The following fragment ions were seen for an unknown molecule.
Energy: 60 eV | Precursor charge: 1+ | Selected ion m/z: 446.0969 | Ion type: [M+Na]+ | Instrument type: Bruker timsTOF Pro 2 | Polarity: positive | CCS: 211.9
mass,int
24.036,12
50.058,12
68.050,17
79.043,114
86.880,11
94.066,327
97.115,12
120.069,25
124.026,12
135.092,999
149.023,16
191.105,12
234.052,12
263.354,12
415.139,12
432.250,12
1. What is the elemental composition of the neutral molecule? C19H17ClF3N5O
2. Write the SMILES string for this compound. Cn1ncc2c1CCCC2Nc1cnn(-c2cccc(C(F)(F)F)c2)c(=O)c1Cl
